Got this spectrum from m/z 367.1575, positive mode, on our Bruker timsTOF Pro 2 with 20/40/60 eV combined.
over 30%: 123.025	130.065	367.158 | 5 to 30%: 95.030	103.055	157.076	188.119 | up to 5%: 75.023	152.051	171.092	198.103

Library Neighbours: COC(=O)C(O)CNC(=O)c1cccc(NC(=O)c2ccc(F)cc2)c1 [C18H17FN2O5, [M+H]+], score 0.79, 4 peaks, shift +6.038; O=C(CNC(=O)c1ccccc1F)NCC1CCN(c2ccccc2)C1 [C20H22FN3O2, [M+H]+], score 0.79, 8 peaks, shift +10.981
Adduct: [M+H]+
Formula: C20H19FN4O2
Fragments: 188.119 C11H14N3+, 157.076 C10H9N2+, 130.065 C9H8N+, 123.025 C7H4FO+, 95.030 C6H4F+
Groups: amide; benzene ring; imidazole; aryl fluoride
Smiles: Cc1nccn1-c1ccccc1CNC(=O)CNC(=O)c1ccccc1F
